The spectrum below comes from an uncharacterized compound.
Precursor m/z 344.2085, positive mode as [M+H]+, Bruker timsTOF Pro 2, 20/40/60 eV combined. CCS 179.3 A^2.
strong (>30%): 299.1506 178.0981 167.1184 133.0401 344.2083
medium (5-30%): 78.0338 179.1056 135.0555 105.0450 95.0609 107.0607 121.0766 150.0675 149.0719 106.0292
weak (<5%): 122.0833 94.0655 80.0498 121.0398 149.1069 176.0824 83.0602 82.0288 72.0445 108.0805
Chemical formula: C18H25N5O2. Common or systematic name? N-ethyl-6-({[(2R,3S)-2-(1-methyl-1H-pyrazol-5-yl)oxan-3-yl]methyl}amino)pyridine-3-carboxamide. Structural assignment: CCNC(=O)c1ccc(NCC2CCCOC2c2ccnn2C)nc1.
